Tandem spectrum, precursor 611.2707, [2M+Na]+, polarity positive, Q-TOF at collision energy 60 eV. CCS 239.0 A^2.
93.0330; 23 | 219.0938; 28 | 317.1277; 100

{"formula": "C15H22N2O2S", "fragments": "219.0938 C10H16N2NaS+, 93.0330 C6H5O+", "smiles": "Cc1nc(C2CCCN(CC3(C(=O)O)CC3)C2)sc1C", "name": "1-{[3-(4,5-dimethyl-1,3-thiazol-2-yl)piperidin-1-yl]methyl}cyclopropane-1-carboxylic acid"}
